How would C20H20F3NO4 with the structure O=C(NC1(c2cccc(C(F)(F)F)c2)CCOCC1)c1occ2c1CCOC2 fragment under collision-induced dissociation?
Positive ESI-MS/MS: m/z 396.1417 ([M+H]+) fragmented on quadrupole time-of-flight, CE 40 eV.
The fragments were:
over 30%: 151.040; 159.043; 168.066; 199.074
5 to 30%: 121.029; 173.058; 179.068; 185.058; 191.068; 211.073; 229.084
up to 5%: 153.052
CCS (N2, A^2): 191.1
